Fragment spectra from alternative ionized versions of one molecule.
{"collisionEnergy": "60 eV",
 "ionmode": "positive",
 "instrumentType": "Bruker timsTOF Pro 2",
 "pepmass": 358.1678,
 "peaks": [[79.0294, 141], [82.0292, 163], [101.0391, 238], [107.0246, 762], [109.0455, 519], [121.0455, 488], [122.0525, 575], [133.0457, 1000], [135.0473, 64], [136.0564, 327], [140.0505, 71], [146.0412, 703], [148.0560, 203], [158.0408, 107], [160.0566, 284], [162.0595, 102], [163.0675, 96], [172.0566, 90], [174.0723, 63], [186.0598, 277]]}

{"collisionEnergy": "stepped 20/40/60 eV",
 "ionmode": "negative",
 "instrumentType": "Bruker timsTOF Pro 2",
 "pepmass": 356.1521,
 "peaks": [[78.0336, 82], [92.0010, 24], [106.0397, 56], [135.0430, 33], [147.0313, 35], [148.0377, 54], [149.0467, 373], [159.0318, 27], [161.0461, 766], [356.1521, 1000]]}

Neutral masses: 357.1605 from 358.1678 as [M+H]+, 357.1594 from 356.1521 as [M-H]-.
Question: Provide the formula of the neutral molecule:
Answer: C18H20FN5O2
Question: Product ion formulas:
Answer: from the [M+H]+ precursor, 146.0412 C9H5FN+; 133.0457 C9H6F+; 122.0525 C8H7F+; 121.0455 C8H6F+; 109.0455 C7H6F+
Question: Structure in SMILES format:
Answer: Cc1noc2ncnc(NCC(c3ccc(F)cc3)N3CCOCC3)c12
